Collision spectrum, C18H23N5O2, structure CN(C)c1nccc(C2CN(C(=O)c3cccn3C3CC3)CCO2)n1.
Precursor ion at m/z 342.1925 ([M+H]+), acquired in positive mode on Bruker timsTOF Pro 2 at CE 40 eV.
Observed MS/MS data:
{"mass": [77.038, 79.054, 106.065, 134.060, 166.098, 177.103], "intensity": [0.046, 0.131, 1.000, 0.677, 0.330, 0.200]}
CCS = 185.1
